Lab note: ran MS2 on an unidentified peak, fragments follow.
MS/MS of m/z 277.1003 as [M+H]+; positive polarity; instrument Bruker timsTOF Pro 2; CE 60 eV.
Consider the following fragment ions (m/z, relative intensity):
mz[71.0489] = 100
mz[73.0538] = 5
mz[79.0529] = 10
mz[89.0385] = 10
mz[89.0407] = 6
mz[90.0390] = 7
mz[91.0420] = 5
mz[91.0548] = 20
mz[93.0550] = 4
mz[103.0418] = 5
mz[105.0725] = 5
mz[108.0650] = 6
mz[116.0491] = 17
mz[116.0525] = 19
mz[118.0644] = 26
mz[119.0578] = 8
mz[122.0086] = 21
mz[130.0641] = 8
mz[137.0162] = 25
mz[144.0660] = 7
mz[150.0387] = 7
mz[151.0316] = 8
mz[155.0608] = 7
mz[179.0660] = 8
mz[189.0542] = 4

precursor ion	C14H17N2O2S+
fragments	151.0316 C7H7N2S+, 150.0387 C8H8NS+, 137.0162 C6H5N2S+, 73.0538 C3H7NO+, 71.0489 C4H7O+
formula	C14H16N2O2S
smiles	N#Cc1c(NC(=O)C2CCCO2)sc2c1CCCC2
